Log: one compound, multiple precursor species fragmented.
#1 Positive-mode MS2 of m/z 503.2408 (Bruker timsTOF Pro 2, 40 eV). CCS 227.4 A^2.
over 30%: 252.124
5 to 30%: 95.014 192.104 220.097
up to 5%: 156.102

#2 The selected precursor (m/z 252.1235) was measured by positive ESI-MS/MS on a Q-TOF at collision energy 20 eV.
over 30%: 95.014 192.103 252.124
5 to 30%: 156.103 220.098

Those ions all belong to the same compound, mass 251.1168 from 503.2408 as [2M+H]+, 251.1162 from 252.1235 as [M+H]+.
Question: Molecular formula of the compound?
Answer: C13H17NO4
Question: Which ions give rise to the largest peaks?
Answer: from the [2M+H]+ precursor, 252.124 C13H18NO4+; 220.097 C12H14NO3+; 192.104 C11H14NO2+; 95.014 C5H3O2+
Question: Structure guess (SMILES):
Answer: COC(=O)C1CCN(C(=O)c2ccoc2)CC1C
